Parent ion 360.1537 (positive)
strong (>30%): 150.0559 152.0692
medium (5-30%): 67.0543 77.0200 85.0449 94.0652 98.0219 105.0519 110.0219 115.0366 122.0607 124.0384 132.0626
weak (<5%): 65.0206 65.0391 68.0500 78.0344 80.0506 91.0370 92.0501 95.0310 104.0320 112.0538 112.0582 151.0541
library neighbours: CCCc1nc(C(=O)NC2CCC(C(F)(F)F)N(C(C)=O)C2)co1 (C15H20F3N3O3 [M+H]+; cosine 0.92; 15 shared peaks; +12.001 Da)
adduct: [M+H]+
formula: C16H20F3N3O3
fragments: 152.0692 C6H9F3N+, 132.0626 C6H8F2N+, 124.0384 C6H6NO2+, 110.0219 C3H3F3N+, 98.0219 C2H3F3N+
rdbe: 7
groups: amide; piperidine; trifluoromethyl
smiles: CC(=O)N1CC(NC(=O)c2coc(CC3CC3)n2)CCC1C(F)(F)F
instrument: Bruker timsTOF Pro 2
collision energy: 60 eV
ccs: 180.9
